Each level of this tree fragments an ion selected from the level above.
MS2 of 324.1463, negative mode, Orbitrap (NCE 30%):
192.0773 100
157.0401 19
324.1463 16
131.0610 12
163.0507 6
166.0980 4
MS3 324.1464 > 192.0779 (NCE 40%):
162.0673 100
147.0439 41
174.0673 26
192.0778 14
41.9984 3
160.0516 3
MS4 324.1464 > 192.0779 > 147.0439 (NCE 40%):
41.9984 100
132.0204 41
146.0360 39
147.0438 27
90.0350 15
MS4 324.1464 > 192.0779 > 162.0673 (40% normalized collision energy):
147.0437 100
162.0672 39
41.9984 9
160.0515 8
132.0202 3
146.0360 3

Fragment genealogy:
C17H18N5O2- -(C8H8N2)-> C9H10N3O2- -(C2H5O)-> C7H5N3O-
C17H18N5O2- -(C8H8N2)-> C9H10N3O2- -(CH2O)-> C8H8N3O-
ADDUCT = [M-H]-
FORMULA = C17H19N5O2
SMILES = C1COCCC1c1cc(NC(=O)Cc2ccc3cn[nH]c3c2)n[nH]1
NAME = 2-(1H-indazol-6-yl)-N-[5-(oxan-4-yl)-1H-pyrazol-3-yl]acetamide
